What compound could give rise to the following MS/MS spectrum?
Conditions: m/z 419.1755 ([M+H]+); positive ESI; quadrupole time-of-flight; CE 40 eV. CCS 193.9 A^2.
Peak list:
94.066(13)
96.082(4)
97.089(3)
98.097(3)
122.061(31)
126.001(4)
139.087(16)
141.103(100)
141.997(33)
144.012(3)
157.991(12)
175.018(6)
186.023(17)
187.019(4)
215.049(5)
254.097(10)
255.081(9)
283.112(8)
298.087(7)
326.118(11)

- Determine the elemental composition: C20H26N4O4S
- Structure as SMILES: c1ccccc1NC(=O)NCC1CCCCN1S(=O)(=O)c1cnccc1OCC
- Annotated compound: 3-({1-[(4-ethoxypyridin-3-yl)sulfonyl]piperidin-2-yl}methyl)-1-phenylurea
